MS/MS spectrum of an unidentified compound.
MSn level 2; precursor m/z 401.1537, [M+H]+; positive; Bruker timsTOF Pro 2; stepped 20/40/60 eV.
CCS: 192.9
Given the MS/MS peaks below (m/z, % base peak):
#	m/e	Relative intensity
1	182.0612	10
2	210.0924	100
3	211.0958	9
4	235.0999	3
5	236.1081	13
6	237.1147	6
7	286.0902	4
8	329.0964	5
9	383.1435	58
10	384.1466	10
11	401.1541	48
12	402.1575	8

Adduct [M+H]+ -> M = 401.1537 - 1.0073 = 400.1464 Da
Mass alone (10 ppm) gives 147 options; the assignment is C21H24N2O4S, error +1.9 ppm, RDBE 11.
The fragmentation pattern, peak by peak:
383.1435 C21H23N2O3S+, loss of water (H2O)
329.0964 C17H17N2O3S+, loss of C4H8O
236.1081 C16H14NO+, loss of C5H11NO3S
210.0924 C14H12NO+, loss of C7H13NO3S
Note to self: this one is C1C(O)CCCN1S(=O)(=O)c1cccc(C(=O)N2CCCc3ccccc32)c1, C21H24N2O4S.
